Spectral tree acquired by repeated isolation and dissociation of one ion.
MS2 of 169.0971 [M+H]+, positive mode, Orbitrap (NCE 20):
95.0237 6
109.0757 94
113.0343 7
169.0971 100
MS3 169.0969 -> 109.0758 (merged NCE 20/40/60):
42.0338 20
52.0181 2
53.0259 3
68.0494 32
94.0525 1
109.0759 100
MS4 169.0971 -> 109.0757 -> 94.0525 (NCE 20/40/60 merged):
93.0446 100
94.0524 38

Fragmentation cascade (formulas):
C8H13N2O2+ -(C2H4O2)-> C6H9N2+ -(CH3)-> C5H6N2+
{"formula": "C8H12N2O2", "smiles": "Cc1nn(C)cc1CCC(=O)O"}
